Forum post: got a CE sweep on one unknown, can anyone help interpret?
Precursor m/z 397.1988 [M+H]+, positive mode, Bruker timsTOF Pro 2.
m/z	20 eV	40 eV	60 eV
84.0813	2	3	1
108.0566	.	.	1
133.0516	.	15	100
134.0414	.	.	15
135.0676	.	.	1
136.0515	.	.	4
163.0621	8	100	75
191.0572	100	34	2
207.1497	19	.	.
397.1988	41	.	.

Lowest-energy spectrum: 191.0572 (C8H7N4O2+) on top. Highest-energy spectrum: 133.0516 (C6H5N4+) on top.
- Key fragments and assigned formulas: 207.1497 C12H19N2O+, 191.0572 C8H7N4O2+, 163.0621 C7H7N4O+, 133.0516 C6H5N4+
- Candidate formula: C20H24N6O3
- Output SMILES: COc1cccc(NC2CCN(C(=O)Cn3cnc4c(cnn4C)c3=O)CC2)c1
- Record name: 5-(2-{4-[(3-methoxyphenyl)amino]piperidin-1-yl}-2-oxoethyl)-1-methyl-1H,4H,5H-pyrazolo[3,4-d]pyrimidin-4-one
